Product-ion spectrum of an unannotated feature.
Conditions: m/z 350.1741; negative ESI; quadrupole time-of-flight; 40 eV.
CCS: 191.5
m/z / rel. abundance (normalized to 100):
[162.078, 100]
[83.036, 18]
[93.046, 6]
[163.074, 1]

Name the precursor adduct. [M-H]-. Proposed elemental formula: C18H21N7O. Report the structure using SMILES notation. n1cnn2c(N3CCC(C(=O)Nc4cccnc4)CC3)c(C)c(C)nc12.
